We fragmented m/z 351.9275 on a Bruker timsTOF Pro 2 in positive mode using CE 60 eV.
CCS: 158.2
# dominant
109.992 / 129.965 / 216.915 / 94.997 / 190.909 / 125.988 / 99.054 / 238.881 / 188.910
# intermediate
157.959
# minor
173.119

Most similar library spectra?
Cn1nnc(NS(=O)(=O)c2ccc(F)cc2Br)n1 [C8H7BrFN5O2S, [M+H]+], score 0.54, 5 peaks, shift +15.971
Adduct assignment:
[M+H]+
Formula:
C8H7BrClN5O2S
Neutral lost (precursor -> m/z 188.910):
C2H5N5O2S
RDB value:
7
What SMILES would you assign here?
Cn1nnc(NS(=O)(=O)c2c(Cl)cccc2Br)n1
